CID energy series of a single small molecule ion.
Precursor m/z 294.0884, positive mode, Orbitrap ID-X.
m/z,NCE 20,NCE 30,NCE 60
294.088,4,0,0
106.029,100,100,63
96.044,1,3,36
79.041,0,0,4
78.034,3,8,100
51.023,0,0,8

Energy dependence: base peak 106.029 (C6H4NO+) at low CE -> 78.034 (C5H4N+) at high CE.
By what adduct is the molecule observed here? [M+H]+. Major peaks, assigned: 106.029 C6H4NO+; 78.034 C5H4N+. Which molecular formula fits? C16H11N3O3. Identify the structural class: Organoheterocyclic compounds > Benzopyrans > 1-benzopyrans. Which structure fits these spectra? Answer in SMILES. O=C(NN=Cc1coc2ccccc2c1=O)c1cccnc1. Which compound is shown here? STAT5 Inhibitor.
